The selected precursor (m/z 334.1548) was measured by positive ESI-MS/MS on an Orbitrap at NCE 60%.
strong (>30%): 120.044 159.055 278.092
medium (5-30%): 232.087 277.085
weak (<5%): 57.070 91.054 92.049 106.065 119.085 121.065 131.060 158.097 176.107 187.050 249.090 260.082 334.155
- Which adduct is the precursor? [M+H]+
- Composition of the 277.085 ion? C16H11N3O2+
- Formula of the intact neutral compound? C20H19N3O2
- Functional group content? phenol; benzene ring; pyridine; imidazole
- Structure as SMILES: CCCCn1c(=O)c(-c2nc3ccccc3[nH]2)c(O)c2ccccc21
